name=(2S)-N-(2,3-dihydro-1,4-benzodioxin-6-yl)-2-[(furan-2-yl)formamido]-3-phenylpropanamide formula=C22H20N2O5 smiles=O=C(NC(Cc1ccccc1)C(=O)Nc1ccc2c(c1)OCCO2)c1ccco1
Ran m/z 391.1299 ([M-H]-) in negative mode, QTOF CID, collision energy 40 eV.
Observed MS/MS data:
productMz = [252.0672,122.0252,280.0992,110.0246,205.0606,224.0724,250.0879,232.0490,150.0558,205.0646,253.0751,150.0198,149.0114,94.0291];
intensity = [999,189,184,113,83,75,50,38,37,29,27,26,23,20];
CCS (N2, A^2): 198.2
